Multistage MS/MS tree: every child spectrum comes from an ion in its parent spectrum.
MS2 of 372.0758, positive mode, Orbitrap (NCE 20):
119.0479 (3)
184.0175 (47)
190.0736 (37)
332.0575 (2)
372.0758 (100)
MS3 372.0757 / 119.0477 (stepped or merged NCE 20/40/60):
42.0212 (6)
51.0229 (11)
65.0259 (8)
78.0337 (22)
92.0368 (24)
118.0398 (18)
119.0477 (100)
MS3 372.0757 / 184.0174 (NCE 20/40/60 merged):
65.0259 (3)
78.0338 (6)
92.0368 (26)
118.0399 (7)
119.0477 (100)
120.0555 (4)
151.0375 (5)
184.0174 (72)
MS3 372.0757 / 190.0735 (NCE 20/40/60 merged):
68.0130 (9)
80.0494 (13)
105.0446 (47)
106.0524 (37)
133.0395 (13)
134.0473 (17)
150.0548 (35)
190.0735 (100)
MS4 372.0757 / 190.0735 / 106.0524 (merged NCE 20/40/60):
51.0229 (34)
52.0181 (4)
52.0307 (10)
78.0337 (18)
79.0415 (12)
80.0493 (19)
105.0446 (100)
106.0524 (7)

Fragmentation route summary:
C16H14N5O4S+, minus C10H9N2O4S gives C6H5N3+
C16H14N5O4S+, minus C10H8N2O2 gives C6H6N3O2S+
C16H14N5O4S+, minus C6H4N3O2S gives C10H10N2O2+
Question: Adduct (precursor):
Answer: [M+H]+
Question: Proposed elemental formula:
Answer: C16H13N5O4S
Question: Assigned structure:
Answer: N#CCN(c1ccc2c(c1)OCCO2)S(=O)(=O)c1ccc2nncn2c1
Question: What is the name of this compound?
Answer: N-(CYANOMETHYL)-N-(2,3-DIHYDRO-1,4-BENZODIOXIN-6-YL)-[1,2,4]TRIAZOLO[4,3-A]PYRIDINE-6-SULFONAMIDE
